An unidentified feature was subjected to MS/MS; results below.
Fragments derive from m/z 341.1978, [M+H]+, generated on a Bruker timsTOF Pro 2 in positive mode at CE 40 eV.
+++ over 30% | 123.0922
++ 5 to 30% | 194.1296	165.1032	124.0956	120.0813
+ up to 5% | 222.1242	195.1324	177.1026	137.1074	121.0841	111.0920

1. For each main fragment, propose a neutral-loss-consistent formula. 194.1296 C10H16N3O+; 165.1032 C9H13N2O+; 123.0922 C7H11N2+; 120.0813 C8H10N+
2. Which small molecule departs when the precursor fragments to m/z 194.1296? C9H9NO
3. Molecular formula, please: C19H24N4O2
4. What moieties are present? amide; benzene ring; pyrazole
5. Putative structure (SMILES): Cc1nn(C)c(C)c1CCC(=O)NCC(=O)N1CCc2ccccc21
6. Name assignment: N-[2-(2,3-dihydro-1H-indol-1-yl)-2-oxoethyl]-3-(1,3,5-trimethyl-1H-pyrazol-4-yl)propanamide
